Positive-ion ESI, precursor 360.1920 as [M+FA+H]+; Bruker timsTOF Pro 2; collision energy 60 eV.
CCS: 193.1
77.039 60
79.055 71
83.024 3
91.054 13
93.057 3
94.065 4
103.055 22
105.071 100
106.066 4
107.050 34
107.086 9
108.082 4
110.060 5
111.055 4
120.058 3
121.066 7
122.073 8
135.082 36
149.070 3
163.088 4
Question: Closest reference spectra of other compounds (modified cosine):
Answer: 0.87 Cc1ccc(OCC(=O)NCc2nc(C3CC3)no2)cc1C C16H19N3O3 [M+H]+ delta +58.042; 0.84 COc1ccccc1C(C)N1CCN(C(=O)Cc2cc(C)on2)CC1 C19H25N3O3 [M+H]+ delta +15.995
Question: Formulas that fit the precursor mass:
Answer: C18H23N3O2 (+0.7 ppm), C11H20FN9O (+5.6 ppm), C11H28N3O5P (+8.3 ppm); 26 CHNOPSFCl formulas within 10 ppm
Question: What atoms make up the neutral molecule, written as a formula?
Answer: C18H23N3O2
Question: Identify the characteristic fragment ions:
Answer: 91.054 = benzyl/tropylium; 77.039 = phenyl
Question: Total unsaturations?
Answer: 9
Question: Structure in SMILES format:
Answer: Cc1ccc(CNC(=O)Cn2nc(C(C)(C)C)ccc2=O)cc1
